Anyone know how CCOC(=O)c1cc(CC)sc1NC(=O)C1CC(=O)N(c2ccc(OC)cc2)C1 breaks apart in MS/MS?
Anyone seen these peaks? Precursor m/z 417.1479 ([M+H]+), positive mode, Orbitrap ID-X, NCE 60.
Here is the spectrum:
Large, 30-100% at m/z 136.0755.
Medium, 5-30% at m/z 108.0567, 149.0470, 154.0320.
Small, 0-5% at m/z 121.0519, 190.0861, 208.0429.
